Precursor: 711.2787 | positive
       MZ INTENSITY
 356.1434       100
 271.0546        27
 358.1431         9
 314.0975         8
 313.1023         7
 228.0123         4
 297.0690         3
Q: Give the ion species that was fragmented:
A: [2M+H]+
Q: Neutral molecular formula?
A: C19H21N3O2S
Q: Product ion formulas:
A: 297.0690 C16H13N2O2S+, 228.0123 C12H6NO2S+
Q: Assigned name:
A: 1-[2-(1-benzofuran-2-yl)-1,3-thiazole-4-carbonyl]-4-(propan-2-yl)piperazine
Q: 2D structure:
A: CC(C)N1CCN(C(=O)c2csc(-c3cc4ccccc4o3)n2)CC1
Q: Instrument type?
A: Bruker timsTOF Pro 2
Q: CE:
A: 20/40/60 eV combined
Q: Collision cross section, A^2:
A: 270.2
